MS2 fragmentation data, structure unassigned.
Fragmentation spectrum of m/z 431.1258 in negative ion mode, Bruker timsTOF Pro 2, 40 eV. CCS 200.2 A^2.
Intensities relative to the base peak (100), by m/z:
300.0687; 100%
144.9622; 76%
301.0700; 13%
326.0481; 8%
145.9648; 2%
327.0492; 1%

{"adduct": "[M+HCOO]-", "neutral_mass": "386.1276", "precursor_ion": "C18H25Cl2N4O4-", "fragments": "326.0481 C14H14Cl2N3O2-; 300.0687 C13H16Cl2N3O-; 144.9622 C6H3Cl2-", "formula": "C17H24Cl2N4O2", "rdbe": "7", "groups": "amide; tertiary amine; urea; benzene ring; pyrrolidine; aryl chloride", "smiles": "c1c(Cl)cc(Cl)cc1C(=O)NC1CCN(CCNC(=O)NC(C)C)C1"}
